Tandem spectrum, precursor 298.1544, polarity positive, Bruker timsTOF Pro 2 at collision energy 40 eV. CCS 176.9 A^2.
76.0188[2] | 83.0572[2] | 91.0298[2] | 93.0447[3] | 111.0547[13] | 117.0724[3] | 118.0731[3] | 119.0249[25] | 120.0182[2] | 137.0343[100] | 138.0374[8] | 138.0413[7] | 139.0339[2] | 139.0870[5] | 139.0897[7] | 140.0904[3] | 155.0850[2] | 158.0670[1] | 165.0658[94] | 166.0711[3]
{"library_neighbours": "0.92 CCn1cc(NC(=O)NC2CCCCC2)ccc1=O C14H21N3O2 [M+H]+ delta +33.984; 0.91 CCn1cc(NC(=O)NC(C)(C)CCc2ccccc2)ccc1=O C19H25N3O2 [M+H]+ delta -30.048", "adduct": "[M+H]+", "neutral_mass": "297.1477", "formula": "C17H19N3O2", "groups": "urea, benzene ring, pyridine", "smiles": "CCn1cc(NC(=O)NC2Cc3ccccc3C2)ccc1=O"}
